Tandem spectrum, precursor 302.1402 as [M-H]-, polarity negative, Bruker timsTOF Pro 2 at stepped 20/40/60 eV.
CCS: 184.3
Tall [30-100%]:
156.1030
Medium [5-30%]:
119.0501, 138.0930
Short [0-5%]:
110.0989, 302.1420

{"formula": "C17H21NO4", "smiles": "O=C(O)CCC1CCCCN1C(=O)C1COc2ccccc21"}
